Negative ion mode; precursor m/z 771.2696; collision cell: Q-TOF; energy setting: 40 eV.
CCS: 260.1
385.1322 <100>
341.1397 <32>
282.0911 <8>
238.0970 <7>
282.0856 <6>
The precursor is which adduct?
[2M-H]-
Neutral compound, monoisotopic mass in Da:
386.1379
Suggest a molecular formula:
C22H18N4O3
Exercise: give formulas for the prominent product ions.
385.1322 C22H17N4O3-
Connectivity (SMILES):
O=C(O)C1CCC(c2nc3ccccc3c3nc(=O)c(-c4ccccc4)nn23)C1
Assigned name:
3-{2-oxo-3-phenyl-2H-[1,2,4]triazino[2,3-c]quinazolin-6-yl}cyclopentane-1-carboxylic acid
